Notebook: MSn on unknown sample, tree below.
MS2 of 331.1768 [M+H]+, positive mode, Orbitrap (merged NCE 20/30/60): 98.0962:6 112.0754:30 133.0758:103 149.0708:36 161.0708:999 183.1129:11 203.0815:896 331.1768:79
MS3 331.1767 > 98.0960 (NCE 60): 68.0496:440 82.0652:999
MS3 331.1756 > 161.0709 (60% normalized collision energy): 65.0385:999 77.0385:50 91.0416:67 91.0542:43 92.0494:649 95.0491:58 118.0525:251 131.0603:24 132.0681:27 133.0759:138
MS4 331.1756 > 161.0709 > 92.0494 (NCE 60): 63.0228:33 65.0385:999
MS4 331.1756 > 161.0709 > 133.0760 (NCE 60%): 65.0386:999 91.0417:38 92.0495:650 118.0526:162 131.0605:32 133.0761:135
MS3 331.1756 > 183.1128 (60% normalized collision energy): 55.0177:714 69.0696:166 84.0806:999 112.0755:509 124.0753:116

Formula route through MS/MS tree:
C17H23N4O3+ -(C11H11N3O3)-> C6H12N+
C17H23N4O3+ -(C8H14N2O2)-> C9H9N2O+ -(C3H3NO)-> C6H6N+
C17H23N4O3+ -(C8H14N2O2)-> C9H9N2O+ -(CO)-> C8H9N2+
C17H23N4O3+ -(C8H8N2O)-> C9H15N2O2+
1. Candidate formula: C17H22N4O3
2. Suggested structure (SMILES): Cn1c(=O)n(CCC(=O)N2CCCC(C(N)=O)C2)c2ccccc21
